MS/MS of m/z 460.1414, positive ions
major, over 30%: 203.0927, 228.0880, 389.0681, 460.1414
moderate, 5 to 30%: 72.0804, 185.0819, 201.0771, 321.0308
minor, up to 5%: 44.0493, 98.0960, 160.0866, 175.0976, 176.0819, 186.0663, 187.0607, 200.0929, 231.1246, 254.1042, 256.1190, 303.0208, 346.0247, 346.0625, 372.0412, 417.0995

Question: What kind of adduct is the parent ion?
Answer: [M+H]+
Question: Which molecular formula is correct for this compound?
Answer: C21H23Cl2N7O
Question: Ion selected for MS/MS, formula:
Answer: C21H24Cl2N7O+
Question: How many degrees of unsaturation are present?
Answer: 13
Question: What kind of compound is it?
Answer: Piperazines
Question: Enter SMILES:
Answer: CCN1CCN(c2ncc(-c3cc(=O)nc(Nc4cc(Cl)cc(Cl)c4)[nH]3)c(C)n2)CC1
Question: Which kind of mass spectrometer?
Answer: Orbitrap ID-X
Question: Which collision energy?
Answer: NCE 20/30/60 merged
